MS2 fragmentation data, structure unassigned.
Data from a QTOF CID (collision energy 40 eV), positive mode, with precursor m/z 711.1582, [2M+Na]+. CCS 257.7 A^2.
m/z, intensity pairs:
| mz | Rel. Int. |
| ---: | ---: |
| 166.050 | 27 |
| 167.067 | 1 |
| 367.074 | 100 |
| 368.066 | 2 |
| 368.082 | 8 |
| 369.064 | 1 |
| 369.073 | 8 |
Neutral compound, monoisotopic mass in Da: 344.0831. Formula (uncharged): C17H16N2O4S. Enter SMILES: c12cccnc1c(NS(=O)(=O)c1cc(OC)ccc1OC)ccc2. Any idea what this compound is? 2,5-dimethoxy-N-(quinolin-8-yl)benzene-1-sulfonamide.
